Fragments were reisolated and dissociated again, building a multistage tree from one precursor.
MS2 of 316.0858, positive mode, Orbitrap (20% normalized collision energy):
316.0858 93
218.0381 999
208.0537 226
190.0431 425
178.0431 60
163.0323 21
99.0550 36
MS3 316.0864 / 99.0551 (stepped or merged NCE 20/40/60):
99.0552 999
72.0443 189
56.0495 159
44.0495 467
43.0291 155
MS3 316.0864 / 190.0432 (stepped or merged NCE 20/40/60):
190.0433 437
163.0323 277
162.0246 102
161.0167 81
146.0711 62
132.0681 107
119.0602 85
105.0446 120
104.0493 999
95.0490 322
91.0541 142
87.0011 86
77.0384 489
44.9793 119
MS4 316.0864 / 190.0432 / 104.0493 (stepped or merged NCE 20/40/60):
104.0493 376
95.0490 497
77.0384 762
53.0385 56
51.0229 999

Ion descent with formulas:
C14H14N5O2S+, minus C10H7N3OS gives C4H7N2O+
C14H14N5O2S+, minus C5H6N2O2 gives C9H8N3S+
{"adduct": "[M+H]+", "formula": "C14H13N5O2S", "smiles": "Cc1cc(NC(=O)CSc2ncnn2-c2ccccc2)no1", "name": "N-(5-methyl-3-isoxazolyl)-2-[(1-phenyl-1H-1,2,4-triazol-5-yl)sulfanyl]acetamide"}
